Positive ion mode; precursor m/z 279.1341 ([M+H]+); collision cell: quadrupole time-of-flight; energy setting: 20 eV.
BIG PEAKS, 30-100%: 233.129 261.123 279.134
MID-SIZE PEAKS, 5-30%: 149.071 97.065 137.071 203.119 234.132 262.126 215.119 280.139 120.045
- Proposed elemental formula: C14H18N2O4
- Can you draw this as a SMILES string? Cc1cccc(C(=O)NCC2(C(=O)O)CCOCC2)n1
